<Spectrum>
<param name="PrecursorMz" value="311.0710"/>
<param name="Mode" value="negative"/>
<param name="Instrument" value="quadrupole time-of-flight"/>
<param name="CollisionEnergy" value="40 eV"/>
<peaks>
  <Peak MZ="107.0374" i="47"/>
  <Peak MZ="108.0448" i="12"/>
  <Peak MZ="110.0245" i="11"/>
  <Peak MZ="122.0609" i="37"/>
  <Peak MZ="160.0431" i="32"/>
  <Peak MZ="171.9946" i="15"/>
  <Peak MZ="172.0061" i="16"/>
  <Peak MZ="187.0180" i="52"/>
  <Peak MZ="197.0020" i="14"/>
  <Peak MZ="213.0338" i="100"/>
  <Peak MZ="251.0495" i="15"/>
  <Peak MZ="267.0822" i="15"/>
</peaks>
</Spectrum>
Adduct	[M-H]-
Formula	C13H16N2O5S
Smiles	c1(S(=O)(=O)N2C3CCC2C(C(=O)O)C3)cncc(OC)c1
